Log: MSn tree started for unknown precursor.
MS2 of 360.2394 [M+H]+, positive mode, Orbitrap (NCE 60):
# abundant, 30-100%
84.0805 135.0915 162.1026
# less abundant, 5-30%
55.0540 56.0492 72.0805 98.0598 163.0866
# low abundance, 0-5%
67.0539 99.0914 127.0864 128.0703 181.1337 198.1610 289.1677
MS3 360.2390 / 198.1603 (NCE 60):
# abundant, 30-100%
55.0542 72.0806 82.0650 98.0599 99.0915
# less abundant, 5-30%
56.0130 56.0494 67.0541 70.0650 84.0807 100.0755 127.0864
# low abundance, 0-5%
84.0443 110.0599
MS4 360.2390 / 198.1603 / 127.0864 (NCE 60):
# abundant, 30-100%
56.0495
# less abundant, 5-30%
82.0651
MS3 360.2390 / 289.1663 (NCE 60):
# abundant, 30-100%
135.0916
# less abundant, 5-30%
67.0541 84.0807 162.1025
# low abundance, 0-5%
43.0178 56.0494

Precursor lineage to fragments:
C19H30N5O2+, minus C9H10N2O gives C10H20N3O+, minus C4H9N gives C6H11N2O+
C19H30N5O2+, minus C4H9N gives C15H21N4O2+
What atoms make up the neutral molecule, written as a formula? C19H29N5O2. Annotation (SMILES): C1CCc2c(CC(=O)NC3CCCN(C(=O)N4CCCC4)C3)n[nH]c2C1.
